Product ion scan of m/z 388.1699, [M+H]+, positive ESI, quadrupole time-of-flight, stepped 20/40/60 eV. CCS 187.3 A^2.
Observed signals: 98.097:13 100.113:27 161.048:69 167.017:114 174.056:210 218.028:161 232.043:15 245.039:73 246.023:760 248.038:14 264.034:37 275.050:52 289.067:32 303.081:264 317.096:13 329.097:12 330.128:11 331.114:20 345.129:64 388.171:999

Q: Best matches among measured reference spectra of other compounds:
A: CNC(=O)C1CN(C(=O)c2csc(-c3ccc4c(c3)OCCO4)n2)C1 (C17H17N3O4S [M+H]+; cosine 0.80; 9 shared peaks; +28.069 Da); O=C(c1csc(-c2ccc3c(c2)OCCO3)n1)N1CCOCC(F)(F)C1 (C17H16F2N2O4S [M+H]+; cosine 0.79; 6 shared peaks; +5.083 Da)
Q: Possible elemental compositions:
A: C17H26FN3O4S (-0.5 ppm), C15H20F3N7O2 (-1.1 ppm), C20H25N3O3S (+2.5 ppm), C15H29ClF2N3O2P (-7.2 ppm); 95 CHNOPSFCl formulas within 10 ppm
Q: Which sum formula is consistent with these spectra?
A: C20H25N3O3S
Q: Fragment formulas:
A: 345.129 C18H21N2O3S+, 303.081 C15H15N2O3S+, 275.050 C13H11N2O3S+, 246.023 C12H8NO3S+, 218.028 C11H8NO2S+
Q: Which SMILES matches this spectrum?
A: CCCN1CCCN(C(=O)c2csc(-c3ccc4c(c3)OCCO4)n2)CC1
Q: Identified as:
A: 1-[2-(2,3-dihydro-1,4-benzodioxin-6-yl)-1,3-thiazole-4-carbonyl]-4-propyl-1,4-diazepane
